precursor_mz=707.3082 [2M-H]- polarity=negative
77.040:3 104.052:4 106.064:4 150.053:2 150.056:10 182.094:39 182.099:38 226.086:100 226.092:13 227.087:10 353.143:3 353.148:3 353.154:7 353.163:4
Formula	C20H22N2O4
Fragments	182.099 C13H12N-, 106.064 C7H8N-, 104.052 C7H6N-, 77.040 C6H5-
Groups	carboxylic acid, amide, aniline nitrogen, benzene ring, morpholine
Smiles	C(=O)(O)CC1CN(C(=O)c2ccccc2N(C)c2ccccc2)CCO1
Name	2-(4-{2-[methyl(phenyl)amino]benzoyl}morpholin-2-yl)acetic acid
Instrument	Bruker timsTOF Pro 2
Collision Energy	60 eV
Ccs	257.8
